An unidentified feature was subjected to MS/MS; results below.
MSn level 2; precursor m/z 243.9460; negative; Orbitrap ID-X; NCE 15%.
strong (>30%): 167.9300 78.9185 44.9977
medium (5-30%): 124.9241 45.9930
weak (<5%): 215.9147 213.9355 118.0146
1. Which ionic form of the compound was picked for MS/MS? [M+HCOO]-
2. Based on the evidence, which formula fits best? C3H6BrNO4
3. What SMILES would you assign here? O=[N+]([O-])C(Br)(CO)CO
4. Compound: bronopol
